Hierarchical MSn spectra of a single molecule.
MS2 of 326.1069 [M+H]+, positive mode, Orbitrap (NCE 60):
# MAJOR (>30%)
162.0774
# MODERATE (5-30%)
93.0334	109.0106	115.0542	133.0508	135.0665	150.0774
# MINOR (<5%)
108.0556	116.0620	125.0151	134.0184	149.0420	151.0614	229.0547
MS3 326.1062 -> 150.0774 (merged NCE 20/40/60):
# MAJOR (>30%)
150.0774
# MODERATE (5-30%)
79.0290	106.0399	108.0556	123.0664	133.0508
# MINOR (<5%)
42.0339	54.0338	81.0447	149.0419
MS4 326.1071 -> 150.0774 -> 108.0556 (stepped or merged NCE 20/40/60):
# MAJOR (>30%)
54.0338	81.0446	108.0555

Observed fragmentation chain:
C16H16N5OS+ -(C10H8OS)-> C6H8N5+ -(CH2N2)-> C5H6N3+
Give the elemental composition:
C16H15N5OS
Write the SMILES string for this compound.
Cn1cnc2c(NCC(c3ccsc3)c3ccco3)ncnc21
